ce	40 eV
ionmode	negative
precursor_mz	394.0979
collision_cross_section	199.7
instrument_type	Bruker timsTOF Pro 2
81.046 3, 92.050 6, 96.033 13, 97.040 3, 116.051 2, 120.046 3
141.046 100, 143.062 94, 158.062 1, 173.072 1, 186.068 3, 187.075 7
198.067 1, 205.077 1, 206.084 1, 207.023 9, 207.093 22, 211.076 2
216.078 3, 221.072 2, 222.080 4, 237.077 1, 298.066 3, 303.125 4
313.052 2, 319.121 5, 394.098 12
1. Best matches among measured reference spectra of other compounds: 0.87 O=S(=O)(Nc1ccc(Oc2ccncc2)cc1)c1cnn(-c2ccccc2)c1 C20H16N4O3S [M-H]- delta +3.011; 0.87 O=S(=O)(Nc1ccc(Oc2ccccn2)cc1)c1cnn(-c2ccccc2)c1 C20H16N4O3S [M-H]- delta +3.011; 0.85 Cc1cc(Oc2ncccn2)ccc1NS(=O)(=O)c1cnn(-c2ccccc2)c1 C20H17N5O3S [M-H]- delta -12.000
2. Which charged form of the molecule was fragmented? [M-H]-
3. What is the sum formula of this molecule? C19H17N5O3S
4. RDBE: 14
5. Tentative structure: Cc1cc(Oc2ccc(NS(=O)(=O)c3cnn(-c4ccccc4)c3)cc2)n[nH]1
6. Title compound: N-{4-[(5-methyl-1H-pyrazol-3-yl)oxy]phenyl}-1-phenyl-1H-pyrazole-4-sulfonamide
